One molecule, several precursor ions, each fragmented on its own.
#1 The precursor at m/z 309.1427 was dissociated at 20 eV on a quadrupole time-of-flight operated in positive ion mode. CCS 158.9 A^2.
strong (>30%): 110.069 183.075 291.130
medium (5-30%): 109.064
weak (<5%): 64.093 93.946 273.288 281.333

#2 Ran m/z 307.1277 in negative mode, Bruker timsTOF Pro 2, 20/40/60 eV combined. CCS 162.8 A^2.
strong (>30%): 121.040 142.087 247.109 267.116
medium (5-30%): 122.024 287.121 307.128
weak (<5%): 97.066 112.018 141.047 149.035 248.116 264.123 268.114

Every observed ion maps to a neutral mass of 308.1354 from 309.1427 as [M+H]+, 308.1350 from 307.1277 as [M-H]-.
FORMULA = C13H19F3N2O3
FRAGMENTS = from the [M-H]- precursor, 287.121 C13H17F2N2O3-; 267.116 C13H16FN2O3-; 247.109 C13H15N2O3-; 142.087 C7H12NO2-; 121.040 C6H5N2O-
SMILES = FC(F)(F)C1CN(C(=O)C2(O)CCCCC2)CC1C(N)=O
NAME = (3S,4S)-1-(1-hydroxycyclohexanecarbonyl)-4-(trifluoromethyl)pyrrolidine-3-carboxamide
